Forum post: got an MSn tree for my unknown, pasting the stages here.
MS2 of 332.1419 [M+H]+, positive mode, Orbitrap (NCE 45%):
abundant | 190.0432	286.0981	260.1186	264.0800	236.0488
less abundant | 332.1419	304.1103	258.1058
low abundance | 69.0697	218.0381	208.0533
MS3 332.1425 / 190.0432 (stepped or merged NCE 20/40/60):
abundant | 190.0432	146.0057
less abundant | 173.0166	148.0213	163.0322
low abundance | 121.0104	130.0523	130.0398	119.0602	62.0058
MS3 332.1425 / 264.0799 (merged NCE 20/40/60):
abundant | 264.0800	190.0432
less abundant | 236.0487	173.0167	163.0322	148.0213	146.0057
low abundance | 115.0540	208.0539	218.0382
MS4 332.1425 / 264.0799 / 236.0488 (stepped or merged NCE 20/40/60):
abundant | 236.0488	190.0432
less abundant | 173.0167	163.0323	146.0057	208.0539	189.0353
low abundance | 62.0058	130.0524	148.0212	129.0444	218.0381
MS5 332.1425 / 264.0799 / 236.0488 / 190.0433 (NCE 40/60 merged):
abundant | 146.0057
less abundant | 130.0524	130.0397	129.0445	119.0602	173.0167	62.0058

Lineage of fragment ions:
C17H22N3O2S+, minus C8H14O2 gives C9H8N3S+
C17H22N3O2S+, minus C5H8 gives C12H14N3O2S+, minus C2H4 gives C10H10N3O2S+, minus CH2O2 gives C9H8N3S+
formula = C17H21N3O2S
smiles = C1CCCC1Nc1ncnc2sc3c(c12)C(C(=O)OCC)CC3
